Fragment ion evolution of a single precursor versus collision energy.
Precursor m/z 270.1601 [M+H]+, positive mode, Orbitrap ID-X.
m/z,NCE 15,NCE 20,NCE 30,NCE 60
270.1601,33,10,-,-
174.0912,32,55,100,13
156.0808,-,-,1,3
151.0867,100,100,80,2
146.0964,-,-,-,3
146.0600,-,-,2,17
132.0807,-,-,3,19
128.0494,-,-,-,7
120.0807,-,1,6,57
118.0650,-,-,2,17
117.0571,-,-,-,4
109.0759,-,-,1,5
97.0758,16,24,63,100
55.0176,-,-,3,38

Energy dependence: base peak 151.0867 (C8H11N2O+) at low CE -> 97.0758 (C5H9N2+) at high CE.
1. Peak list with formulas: 174.0912 C11H12NO+, 151.0867 C8H11N2O+, 146.0600 C9H8NO+, 132.0807 C9H10N+, 120.0807 C8H10N+, 118.0650 C8H8N+, 97.0758 C5H9N2+, 55.0176 C3H3O+
2. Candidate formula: C16H19N3O
3. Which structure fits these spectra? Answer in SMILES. Cc1cc(C)n(CCC(=O)N2CCc3ccccc32)n1
